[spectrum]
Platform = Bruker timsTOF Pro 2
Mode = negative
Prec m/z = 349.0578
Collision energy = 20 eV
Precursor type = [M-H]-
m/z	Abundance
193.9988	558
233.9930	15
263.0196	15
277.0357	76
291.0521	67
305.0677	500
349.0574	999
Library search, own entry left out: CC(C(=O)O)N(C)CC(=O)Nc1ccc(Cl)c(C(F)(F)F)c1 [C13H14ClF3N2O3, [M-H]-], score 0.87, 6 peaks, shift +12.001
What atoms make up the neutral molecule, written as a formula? C14H14ClF3N2O3
Main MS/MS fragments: 305.0677 C13H13ClF3N2O-, 291.0521 C12H11ClF3N2O-, 277.0357 C11H9ClF3N2O-, 193.9988 C7H4ClF3N-
Annotation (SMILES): FC(F)(F)c1cc(NC(=O)CN(C)C2CCOC2=O)ccc1Cl
